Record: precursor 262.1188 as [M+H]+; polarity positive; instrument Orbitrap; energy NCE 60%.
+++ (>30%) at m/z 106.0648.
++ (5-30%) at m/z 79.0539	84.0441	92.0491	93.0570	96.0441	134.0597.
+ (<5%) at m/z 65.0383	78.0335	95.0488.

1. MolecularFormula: C13H15N3O3
2. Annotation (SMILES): O=C1CCC(NC(=O)CCc2cccnc2)C(=O)N1
